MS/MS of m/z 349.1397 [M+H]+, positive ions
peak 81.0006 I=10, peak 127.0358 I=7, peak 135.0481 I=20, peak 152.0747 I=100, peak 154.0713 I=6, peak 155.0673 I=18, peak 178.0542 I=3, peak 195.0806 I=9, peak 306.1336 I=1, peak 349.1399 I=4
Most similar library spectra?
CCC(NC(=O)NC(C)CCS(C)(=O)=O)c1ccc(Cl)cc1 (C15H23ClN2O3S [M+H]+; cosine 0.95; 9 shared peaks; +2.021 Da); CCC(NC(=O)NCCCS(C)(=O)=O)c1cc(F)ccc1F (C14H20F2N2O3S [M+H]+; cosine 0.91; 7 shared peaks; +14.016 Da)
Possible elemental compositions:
C16H26FO3PS (0.0 ppm), C15H22F2N2O3S (+1.4 ppm), C13H27F2O4PS (-3.3 ppm), C16H15F3N6 (+4.0 ppm), C15H25FN2O2S2 (-5.0 ppm); 84 CHNOPSFCl formulas within 10 ppm
What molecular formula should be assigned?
C15H22F2N2O3S
From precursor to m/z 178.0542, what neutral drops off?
C9H11F2N
Unsaturation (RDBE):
5
Elucidated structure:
CCC(NC(=O)NC(C)CCS(C)(=O)=O)c1ccc(F)cc1F
Which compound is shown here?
1-[1-(2,4-difluorophenyl)propyl]-3-(4-methanesulfonylbutan-2-yl)urea
MS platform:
Bruker timsTOF Pro 2
Energy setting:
20 eV
Collision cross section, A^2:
175.9
